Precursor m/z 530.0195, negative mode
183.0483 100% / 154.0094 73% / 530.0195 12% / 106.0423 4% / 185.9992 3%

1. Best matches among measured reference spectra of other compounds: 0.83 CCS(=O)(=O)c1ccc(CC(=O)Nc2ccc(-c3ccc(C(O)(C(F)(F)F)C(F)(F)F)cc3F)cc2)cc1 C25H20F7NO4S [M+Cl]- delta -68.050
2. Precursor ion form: [M-H]-
3. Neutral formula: C23H18Cl2F3NO4S
4. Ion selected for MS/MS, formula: C23H17Cl2F3NO4S-
5. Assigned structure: CCS(=O)(=O)c1ccc(CC(=O)Nc2cc(Cl)c(-c3ccccc3OC(F)(F)F)c(Cl)c2)cc1
6. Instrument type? Orbitrap ID-X
7. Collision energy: merged NCE 20/30/60
